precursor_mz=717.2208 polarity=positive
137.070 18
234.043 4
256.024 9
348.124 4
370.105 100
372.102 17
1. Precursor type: [2M+Na]+
2. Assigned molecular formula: C16H18ClN5O2
3. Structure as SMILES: c1ccc(Cl)c(-n2cc(C)c(NC(=O)NCC(=O)NCC=C)n2)c1
4. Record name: 2-({[1-(2-chlorophenyl)-4-methyl-1H-pyrazol-3-yl]carbamoyl}amino)-N-(prop-2-en-1-yl)acetamide
5. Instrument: Bruker timsTOF Pro 2
6. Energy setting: 40 eV
7. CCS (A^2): 263.4
